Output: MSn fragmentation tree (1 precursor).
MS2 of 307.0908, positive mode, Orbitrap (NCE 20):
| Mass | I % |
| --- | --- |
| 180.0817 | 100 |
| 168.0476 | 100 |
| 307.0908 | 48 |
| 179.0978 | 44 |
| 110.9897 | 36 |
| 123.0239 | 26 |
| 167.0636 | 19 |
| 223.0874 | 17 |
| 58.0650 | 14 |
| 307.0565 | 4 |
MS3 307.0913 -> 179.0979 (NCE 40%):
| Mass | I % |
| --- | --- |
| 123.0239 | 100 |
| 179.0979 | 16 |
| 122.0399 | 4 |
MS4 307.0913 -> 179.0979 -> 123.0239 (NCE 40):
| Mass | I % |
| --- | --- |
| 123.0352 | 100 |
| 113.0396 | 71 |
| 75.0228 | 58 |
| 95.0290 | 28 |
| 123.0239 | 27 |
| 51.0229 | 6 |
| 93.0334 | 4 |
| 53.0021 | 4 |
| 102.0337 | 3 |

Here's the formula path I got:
C15H16FN2O2S+ -(C5H4O2S)-> C10H12FN2+ -(FH9N2)-> C10H3+
Question: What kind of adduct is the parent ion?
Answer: [M+H]+
Question: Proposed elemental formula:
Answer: C15H15FN2O2S
Question: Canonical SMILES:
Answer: O=C(NCCCNC(=O)c1ccccc1F)c1cccs1
